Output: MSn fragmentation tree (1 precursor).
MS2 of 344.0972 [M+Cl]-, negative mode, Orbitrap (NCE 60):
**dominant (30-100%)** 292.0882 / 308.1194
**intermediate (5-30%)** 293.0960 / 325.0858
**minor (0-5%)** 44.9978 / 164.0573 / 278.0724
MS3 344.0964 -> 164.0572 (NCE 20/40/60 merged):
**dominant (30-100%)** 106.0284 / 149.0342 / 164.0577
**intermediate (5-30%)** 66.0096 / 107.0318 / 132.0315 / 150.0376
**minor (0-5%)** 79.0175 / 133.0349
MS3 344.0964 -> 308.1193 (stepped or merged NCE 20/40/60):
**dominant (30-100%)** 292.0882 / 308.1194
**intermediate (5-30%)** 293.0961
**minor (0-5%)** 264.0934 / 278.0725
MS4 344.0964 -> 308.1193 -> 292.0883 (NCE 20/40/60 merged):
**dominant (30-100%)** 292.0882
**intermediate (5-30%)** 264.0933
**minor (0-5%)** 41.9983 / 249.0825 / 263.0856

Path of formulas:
C18H16ClFN3O- -(ClH)-> C18H15FN3O- -(CH4)-> C17H11FN3O-
Formula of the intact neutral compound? C18H16FN3O. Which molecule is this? Pyridone 6. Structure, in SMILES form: CC(C)(C)c1nc2c3cc[nH]c(=O)c3c3cc(F)ccc3c2[nH]1.
